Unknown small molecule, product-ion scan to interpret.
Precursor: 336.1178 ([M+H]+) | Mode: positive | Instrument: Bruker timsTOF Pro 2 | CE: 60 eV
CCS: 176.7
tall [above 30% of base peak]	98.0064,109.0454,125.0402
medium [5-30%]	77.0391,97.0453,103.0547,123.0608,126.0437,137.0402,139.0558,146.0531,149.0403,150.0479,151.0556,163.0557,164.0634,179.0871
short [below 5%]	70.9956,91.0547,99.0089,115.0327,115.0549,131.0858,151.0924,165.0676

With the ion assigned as [M+H]+, the free molecule has mass 336.1178 - 1.0073 = 335.1105.
formula_candidates=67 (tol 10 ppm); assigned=C16H18FN3O2S; error=+0.4 ppm; rdbe=9
Interpreting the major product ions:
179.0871 C11H12FO+, loss of C5H7N3OS
151.0556 C9H8FO+, loss of C7H11N3OS
125.0402 C7H6FO+, loss of C9H13N3OS
109.0454 C7H6F+, loss of C9H13N3O2S; fluorobenzyl
98.0064 C4H4NS+, loss of C12H15FN2O2
Fragmentation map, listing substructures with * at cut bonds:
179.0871 *C1CC(C)(C)Oc2cc(F)ccc21
151.0556 *c1ccc(F)cc1OC(*)(C)C
98.0064 *Cc1cscn1
We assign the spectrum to 1-(7-fluoro-2,2-dimethyl-3,4-dihydro-2H-1-benzopyran-4-yl)-3-[(1,3-thiazol-4-yl)methyl]urea, formula C16H18FN3O2S, SMILES CC1(C)CC(NC(=O)NCc2cscn2)c2ccc(F)cc2O1.
